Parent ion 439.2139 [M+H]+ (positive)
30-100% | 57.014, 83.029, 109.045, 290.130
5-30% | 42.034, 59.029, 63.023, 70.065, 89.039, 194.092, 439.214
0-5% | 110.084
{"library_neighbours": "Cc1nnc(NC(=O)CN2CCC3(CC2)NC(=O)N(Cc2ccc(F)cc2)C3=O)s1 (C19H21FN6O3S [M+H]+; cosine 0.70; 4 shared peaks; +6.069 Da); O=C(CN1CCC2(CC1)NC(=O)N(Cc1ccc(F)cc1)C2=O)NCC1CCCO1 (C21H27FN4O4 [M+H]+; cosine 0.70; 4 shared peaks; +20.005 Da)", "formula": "C24H27FN4O3", "rdbe": "13", "groups": "amide, imide, tertiary amine, urea, benzene ring, piperidine, aryl fluoride", "smiles": "O=C(CN1CCC2(CC1)NC(=O)N(Cc1ccc(F)cc1)C2=O)NCCc1ccccc1", "instrument": "Orbitrap ID-X, MSn scans merged into one pseudo-MS2", "collision_energy": "NCE 20/40/45/60 merged"}
